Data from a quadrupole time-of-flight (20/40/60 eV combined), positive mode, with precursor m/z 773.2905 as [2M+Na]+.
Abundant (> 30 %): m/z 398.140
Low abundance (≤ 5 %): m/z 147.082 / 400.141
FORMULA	C20H25NO4S
PRECURSOR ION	C40H50N2NaO8S2+
FRAGMENTS	398.140 C20H25NNaO4S+
RDBE	9
GROUPS	sulfonamide; benzene ring
SMILES	CCOc1ccccc1CN(C)S(=O)(=O)CCc1ccc2c(c1)CCO2
